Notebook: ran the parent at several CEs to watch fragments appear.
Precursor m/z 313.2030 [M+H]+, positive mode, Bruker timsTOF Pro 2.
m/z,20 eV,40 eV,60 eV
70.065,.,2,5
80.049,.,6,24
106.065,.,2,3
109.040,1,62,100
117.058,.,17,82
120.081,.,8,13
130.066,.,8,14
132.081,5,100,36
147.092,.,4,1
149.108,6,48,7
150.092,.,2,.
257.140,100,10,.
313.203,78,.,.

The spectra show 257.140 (C14H17N4O+) as the strongest signal at low energy, with 109.040 (C5H5N2O+) taking its place at high energy.
1. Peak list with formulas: 257.140 C14H17N4O+, 149.108 C9H13N2+, 132.081 C9H10N+, 130.066 C9H8N+, 120.081 C8H10N+, 117.058 C8H7N+, 109.040 C5H5N2O+, 80.049 C5H6N+
2. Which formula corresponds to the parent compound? C18H24N4O
3. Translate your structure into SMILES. Cc1cc(C(=O)N2CCCC2c2ccccn2)nn1C(C)(C)C
